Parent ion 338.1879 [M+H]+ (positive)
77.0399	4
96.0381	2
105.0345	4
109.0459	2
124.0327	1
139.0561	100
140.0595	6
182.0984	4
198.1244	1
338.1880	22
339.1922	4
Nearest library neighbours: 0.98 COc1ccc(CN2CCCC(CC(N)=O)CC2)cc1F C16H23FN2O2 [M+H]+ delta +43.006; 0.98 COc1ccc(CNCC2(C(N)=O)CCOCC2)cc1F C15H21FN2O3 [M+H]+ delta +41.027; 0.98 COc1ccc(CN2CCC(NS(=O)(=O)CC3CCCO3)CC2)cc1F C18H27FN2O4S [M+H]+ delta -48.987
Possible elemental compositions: C10H24FN9OS (-0.7 ppm), C17H24FN3O3 (+1.3 ppm), C16H29ClFNO3 (-4.1 ppm), C20H23N3O2 (+4.7 ppm), C10H21F2N9O2 (+5.9 ppm); 28 CHNOPSFCl formulas within 10 ppm
Write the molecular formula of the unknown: C17H24FN3O3
Determine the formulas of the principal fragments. 182.0984 C10H13FNO+; 139.0561 C8H8FO+
Which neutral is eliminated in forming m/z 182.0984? C7H12N2O2
Resolved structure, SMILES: NC(=O)C1CCN(C(=O)CN(C)Cc2ccc(OC)c(F)c2)CC1
Putative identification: 1-(2-{[(3-fluoro-4-methoxyphenyl)methyl](methyl)amino}acetyl)piperidine-4-carboxamide
Instrument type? Bruker timsTOF Pro 2
Collision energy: 20/40/60 eV combined
CCS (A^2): 179.4
